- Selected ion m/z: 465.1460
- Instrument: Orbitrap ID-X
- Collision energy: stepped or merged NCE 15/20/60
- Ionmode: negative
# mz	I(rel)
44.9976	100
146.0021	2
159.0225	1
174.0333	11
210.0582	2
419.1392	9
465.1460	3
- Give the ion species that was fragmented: [M+HCOO]-
- neutral_monoisotopic_mass: 420.1467
- Formulas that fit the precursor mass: C17H31Cl2FO6 (-0.9 ppm), C19H24N4O5S (+2.5 ppm), C17H35ClFO2PS2 (-2.5 ppm), C13H22F5N6O2P (+3.8 ppm); 93 CHNOPSFCl formulas within 5 ppm
- what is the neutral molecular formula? C19H24N4O5S
- Elemental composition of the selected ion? C20H25N4O7S-
- Annotate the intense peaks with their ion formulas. 419.1392 C19H23N4O5S-; 44.9976 CHO2-
- What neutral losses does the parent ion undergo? CH2O2 (formic acid from the adduct) to 419.1392
- Functional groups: amide, sulfonamide, benzene ring, piperidine, imidazole
- Structural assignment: O=S(=O)(c1cn(CC)cn1)N1CCC(C(=O)NCc2ccc3c(c2)OCO3)CC1
- Name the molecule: N-[(2H-1,3-BENZODIOXOL-5-YL)METHYL]-1-[(1-ETHYL-1H-IMIDAZOL-4-YL)SULFONYL]PIPERIDINE-4-CARBOXAMIDE
